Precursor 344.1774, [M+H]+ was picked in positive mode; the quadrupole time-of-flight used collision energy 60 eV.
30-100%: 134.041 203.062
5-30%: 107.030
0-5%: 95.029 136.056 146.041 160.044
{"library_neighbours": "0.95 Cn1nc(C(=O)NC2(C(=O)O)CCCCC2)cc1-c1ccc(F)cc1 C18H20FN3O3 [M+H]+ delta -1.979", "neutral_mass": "343.1696", "candidate_formulas": "C12H22FN9S (-0.5 ppm), C19H22FN3O2 (+1.5 ppm), C13H27ClFN3O4 (+7.9 ppm); 44 CHNOPSFCl formulas within 10 ppm", "formula": "C19H22FN3O2", "precursor_ion": "C19H23FN3O2+", "fragments": "203.062 C11H8FN2O+; 160.044 C9H5FN2+", "smiles": "Fc1ccc(-c2cc(C(=O)N3CCC4(CO)CCCC34)nn2C)cc1"}
